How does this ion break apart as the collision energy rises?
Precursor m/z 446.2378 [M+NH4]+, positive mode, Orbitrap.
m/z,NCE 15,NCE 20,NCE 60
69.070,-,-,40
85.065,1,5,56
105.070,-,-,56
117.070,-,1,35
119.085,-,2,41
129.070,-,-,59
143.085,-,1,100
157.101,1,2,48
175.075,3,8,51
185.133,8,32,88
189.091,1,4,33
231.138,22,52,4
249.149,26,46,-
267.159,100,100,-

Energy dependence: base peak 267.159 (C15H23O4+) at low CE -> 143.085 (C11H11+) at high CE.
Formula	C21H32O9
Smiles	C=C1C(=O)OC2CC(C)=C(C(C)CCCOC3OC(CO)C(O)C(O)C3O)C(O)C12
